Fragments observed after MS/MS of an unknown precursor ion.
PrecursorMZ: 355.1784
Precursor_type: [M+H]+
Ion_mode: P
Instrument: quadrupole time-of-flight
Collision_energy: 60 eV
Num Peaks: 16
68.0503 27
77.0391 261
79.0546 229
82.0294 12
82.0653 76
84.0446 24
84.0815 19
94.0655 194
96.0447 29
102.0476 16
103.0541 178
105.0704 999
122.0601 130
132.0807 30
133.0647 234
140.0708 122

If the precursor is [M+H]+, then M = 355.1784 - 1.0073 = 354.1711 Da.
Only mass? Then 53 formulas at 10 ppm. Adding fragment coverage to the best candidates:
C18H27ClN2O3 +0.3 ppm, 100%
C17H27N2O4P +0.8 ppm, 100%
C19H22N4O3 +5.5 ppm, 100%
Coverage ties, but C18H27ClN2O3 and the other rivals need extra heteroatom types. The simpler C19H22N4O3 is right (+5.5 ppm; RDBE 11).
My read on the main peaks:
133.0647 C9H9O+, loss of C10H14N4O2
105.0704 C8H9+, loss of C11H14N4O3
103.0541 C8H7+, loss of C11H16N4O3
94.0655 C6H8N+, loss of C13H15N3O3
77.0391 C6H5+, loss of C13H18N4O3; phenyl
Substructures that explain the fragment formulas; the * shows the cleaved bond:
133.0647 *C(=O)c1cccc(C)c1C
105.0704 *c1cccc(C)c1C
103.0541 *c1cccc(C)c1C
The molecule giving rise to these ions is Cc1noc(C2CC(=O)N(C3CN(C(=O)c4cccc(C)c4C)C3)C2)n1 (C19H22N4O3).
